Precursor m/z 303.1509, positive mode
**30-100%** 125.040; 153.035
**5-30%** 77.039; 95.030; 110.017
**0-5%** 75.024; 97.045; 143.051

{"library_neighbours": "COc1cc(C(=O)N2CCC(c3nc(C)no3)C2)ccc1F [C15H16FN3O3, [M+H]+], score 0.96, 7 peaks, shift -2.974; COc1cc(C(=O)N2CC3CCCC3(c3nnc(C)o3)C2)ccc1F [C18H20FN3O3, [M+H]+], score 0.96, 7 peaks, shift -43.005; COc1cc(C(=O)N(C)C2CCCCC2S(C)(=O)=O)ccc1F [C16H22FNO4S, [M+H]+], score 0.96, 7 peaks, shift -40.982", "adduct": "[M+H]+", "neutral_mass": "302.1431", "formula": "C17H19FN2O2", "fragments": "153.035 C8H6FO2+, 125.040 C7H6FO+, 110.017 C6H3FO+, 97.045 C6H6F+, 95.030 C6H4F+", "smiles": "COc1cc(C(=O)N(C)c2ccccc2N(C)C)ccc1F", "name": "N-[2-(dimethylamino)phenyl]-4-fluoro-3-methoxy-N-methylbenzamide", "instrument": "Bruker timsTOF Pro 2", "collision_energy": "40 eV", "ccs": "170.8"}
